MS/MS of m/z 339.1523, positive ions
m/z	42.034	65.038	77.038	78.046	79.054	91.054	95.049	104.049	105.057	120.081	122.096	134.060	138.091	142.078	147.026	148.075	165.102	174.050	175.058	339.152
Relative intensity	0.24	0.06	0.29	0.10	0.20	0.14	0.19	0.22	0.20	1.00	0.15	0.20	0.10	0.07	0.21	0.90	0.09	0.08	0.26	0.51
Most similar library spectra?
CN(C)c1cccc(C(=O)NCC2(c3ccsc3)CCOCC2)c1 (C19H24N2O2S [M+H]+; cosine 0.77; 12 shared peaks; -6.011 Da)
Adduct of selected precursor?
[M+H]+
Mass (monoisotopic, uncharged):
338.1453
What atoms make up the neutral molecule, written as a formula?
C20H22N2OS
Interpreted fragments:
175.058 C11H11S+; 148.075 C9H10NO+; 147.026 C9H7S+; 120.081 C8H10N+; 105.057 C7H7N+; 104.049 C7H6N+; 77.038 C6H5+; 42.034 C2H4N+
Annotation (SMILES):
CC(Cc1csc2ccccc12)NC(=O)c1cccc(N(C)C)c1
Instrument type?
Orbitrap ID-X, MSn scans merged into one pseudo-MS2
CE:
merged NCE 20/30/40/60
